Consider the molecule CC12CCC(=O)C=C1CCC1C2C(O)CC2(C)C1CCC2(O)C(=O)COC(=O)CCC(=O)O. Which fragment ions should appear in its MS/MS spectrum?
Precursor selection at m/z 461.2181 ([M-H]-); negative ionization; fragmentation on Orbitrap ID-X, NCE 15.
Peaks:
	329.173 [39]
	331.190 [999]
	361.200 [91]
	461.216 [28]
